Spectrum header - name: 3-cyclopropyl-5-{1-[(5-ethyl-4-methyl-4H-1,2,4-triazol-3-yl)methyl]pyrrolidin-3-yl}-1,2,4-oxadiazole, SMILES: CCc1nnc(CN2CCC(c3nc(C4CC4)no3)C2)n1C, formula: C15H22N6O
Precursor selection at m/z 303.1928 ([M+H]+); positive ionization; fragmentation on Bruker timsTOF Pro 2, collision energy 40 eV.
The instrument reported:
strong (>30%): 192.114 [C10H14N3O+] 95.061 [C5H7N2+]
medium (5-30%): 110.061 82.066 [C5H8N+] 112.087 [C5H10N3+]
weak (<5%): 83.050 124.088 [C6H10N3+]
